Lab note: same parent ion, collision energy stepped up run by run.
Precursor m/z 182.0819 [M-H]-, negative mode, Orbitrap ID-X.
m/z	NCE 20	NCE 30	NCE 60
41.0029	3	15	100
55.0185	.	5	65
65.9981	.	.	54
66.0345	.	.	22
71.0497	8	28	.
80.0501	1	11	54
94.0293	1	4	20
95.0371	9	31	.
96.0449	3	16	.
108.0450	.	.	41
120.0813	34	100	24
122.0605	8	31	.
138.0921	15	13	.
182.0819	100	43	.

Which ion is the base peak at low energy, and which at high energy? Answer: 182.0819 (C9H12NO3-) and 41.0029 (C2HO-), respectively.
Which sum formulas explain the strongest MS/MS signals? 138.0921 C8H12NO-, 122.0605 C7H8NO-, 120.0813 C8H10N-, 108.0450 C6H6NO-, 96.0449 C5H6NO-, 95.0371 C5H5NO-, 94.0293 C5H4NO-, 80.0501 C5H6N-
What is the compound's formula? C9H13NO3
Elucidated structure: Cc1noc(C)c1C(C)CC(=O)O
